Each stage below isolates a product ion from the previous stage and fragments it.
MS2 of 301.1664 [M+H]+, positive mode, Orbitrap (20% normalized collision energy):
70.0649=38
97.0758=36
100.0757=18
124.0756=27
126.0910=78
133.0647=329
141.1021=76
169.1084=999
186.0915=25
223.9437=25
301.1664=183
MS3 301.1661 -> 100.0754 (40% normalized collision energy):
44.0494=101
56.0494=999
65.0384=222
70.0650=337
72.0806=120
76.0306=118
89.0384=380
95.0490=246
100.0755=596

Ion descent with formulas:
C16H21N4O2+ -(C11H11N3O)-> C5H10NO+
{"formula": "C16H20N4O2", "smiles": "N1(Cc2cn(C3Cc4ccccc4C3O)nn2)CCOCC1"}
